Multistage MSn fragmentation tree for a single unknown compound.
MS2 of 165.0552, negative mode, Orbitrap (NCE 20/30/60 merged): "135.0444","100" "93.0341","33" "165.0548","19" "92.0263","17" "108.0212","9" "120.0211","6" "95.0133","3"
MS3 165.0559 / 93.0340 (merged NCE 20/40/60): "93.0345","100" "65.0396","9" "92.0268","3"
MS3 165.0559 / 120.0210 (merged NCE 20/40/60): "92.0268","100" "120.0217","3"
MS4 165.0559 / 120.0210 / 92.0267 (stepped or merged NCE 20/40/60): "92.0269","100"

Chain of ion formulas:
C9H9O3-, minus C3H4O2 gives C6H5O-
C9H9O3-, minus C2H5O gives C7H4O2-, minus CO gives C6H4O-
1. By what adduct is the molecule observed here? [M-H]-
2. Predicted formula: C9H10O3
3. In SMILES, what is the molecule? O=C(CCO)c1ccc(O)cc1
4. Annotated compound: 3,4'-Dihydroxypropiophenone
